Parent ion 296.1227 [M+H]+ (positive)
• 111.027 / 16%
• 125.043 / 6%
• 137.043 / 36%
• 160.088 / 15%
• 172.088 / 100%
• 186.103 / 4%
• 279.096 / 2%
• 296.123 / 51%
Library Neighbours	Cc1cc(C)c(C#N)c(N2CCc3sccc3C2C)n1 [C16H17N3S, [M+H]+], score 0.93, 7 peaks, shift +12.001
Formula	C17H17N3S
Fragments	172.088 C10H10N3+, 160.088 C9H10N3+, 137.043 C8H9S+, 125.043 C7H9S+, 111.027 C6H7S+
Groups	nitrile; pyridine; thiophene
Smiles	CC1c2ccsc2CCN1c1nc2c(cc1C#N)CCC2
Instrument	Bruker timsTOF Pro 2
Collision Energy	20 eV
